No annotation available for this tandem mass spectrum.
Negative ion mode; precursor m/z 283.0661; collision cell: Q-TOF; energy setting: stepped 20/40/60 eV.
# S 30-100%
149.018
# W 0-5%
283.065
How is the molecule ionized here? [M-H]-. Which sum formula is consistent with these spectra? C14H12N4OS. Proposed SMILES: c1ccc2nc(NC(=O)NCc3ccccn3)sc2c1.
